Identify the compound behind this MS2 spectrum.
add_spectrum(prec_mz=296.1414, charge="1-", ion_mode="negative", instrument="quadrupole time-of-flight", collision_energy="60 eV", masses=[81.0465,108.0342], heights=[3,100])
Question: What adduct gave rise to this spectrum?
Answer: [M-H]-
Question: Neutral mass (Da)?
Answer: 297.1477
Question: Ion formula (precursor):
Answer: C17H18N3O2-
Question: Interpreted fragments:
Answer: 108.0342 C5H4N2O-
Question: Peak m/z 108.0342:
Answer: C5H4N2O-
Question: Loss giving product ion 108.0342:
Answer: C12H14NO
Question: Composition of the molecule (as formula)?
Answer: C17H19N3O2
Question: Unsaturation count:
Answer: 10
Question: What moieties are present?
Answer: urea; benzene ring; pyridine
Question: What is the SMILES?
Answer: CCn1cc(NC(=O)NC2Cc3ccccc3C2)ccc1=O
